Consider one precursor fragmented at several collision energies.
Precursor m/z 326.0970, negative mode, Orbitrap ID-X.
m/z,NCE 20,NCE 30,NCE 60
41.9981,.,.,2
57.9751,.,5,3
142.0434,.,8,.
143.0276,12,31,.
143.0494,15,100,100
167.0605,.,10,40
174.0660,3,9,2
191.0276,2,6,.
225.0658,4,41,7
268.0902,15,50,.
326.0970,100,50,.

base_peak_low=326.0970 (C17H16N3O2S-); base_peak_high=143.0494 (C10H7O-)
How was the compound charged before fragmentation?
[M-H]-
What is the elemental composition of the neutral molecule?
C17H17N3O2S
Identify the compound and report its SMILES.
CC(C)c1nnc(NC(=O)COc2ccc3ccccc3c2)s1
